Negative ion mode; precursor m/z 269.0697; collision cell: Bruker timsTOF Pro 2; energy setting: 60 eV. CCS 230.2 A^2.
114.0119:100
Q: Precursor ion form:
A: [M-H]-
Q: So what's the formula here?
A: C12H15ClN2O3
Q: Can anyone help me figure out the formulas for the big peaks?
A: 114.0119 C5H5ClN-
Q: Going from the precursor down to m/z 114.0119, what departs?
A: C7H9NO3
Q: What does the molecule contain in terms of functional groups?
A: carboxylic acid, amide, pyrrolidine, aryl chloride
Q: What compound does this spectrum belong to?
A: 1-(4-chloro-1-methyl-1H-pyrrole-2-carbonyl)-3-methylpyrrolidine-3-carboxylic acid
Q: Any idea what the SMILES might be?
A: N1(C(=O)c2cc(Cl)cn2C)CCC(C)(C(=O)O)C1
